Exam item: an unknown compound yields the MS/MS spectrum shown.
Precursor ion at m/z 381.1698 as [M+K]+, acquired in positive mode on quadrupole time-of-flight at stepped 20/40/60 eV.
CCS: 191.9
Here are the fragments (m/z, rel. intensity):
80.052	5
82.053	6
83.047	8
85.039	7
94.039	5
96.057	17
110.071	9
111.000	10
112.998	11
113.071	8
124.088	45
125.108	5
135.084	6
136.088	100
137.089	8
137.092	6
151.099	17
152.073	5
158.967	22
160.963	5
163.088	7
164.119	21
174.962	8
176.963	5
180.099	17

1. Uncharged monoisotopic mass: 342.2056
2. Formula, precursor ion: C19H26KN4O2+
3. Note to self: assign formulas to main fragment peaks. 136.088 C7H10N3+, 124.088 C6H10N3+, 96.057 C4H6N3+
4. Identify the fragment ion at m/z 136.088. C7H10N3+
5. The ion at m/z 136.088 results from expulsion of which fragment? C12H16KNO2
6. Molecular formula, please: C19H26N4O2
7. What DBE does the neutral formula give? 9
8. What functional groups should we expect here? methoxy, urea, benzene ring, pyrazole
9. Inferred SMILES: COCCc1cc(NC(=O)NCC2(C)Cc3ccccc3C2)n(C)n1
